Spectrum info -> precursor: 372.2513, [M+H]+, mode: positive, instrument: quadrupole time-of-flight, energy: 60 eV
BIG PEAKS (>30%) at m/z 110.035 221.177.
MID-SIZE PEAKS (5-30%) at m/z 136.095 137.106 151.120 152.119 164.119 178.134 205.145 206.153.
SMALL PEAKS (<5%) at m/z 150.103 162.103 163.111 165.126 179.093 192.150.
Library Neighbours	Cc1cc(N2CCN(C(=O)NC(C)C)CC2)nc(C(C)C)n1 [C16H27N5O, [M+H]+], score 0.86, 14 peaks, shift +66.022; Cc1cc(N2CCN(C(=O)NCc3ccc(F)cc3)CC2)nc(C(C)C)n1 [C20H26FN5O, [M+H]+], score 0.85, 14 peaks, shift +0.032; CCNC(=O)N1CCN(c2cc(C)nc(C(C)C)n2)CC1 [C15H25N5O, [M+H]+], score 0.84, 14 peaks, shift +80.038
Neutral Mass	371.2434
Formula	C19H29N7O
Fragments	221.177 C12H21N4+, 205.145 C11H17N4+, 178.134 C10H16N3+, 164.119 C9H14N3+, 162.103 C9H12N3+, 152.119 C8H14N3+, 150.103 C8H12N3+, 110.035 C4H4N3O+
Rdbe	9
Name	4-{4-[6-methyl-2-(propan-2-yl)pyrimidin-4-yl]piperazine-1-carbonyl}-1-(propan-2-yl)-1H-pyrazol-5-amine
Smiles	N1(C(=O)c2cnn(C(C)C)c2N)CCN(c2cc(C)nc(C(C)C)n2)CC1
